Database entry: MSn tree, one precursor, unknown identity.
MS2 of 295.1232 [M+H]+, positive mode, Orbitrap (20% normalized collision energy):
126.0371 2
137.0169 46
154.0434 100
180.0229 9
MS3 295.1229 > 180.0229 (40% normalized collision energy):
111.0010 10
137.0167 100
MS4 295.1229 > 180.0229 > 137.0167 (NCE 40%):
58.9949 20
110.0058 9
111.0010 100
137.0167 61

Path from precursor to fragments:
C13H19N4O2S+ -(C6H13NO)-> C7H6N3OS+ -(CHNO)-> C6H5N2S+
1. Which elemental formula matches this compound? C13H18N4O2S
2. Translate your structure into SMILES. O=C(NCc1cn2ccsc2n1)NC1CCC(O)CC1
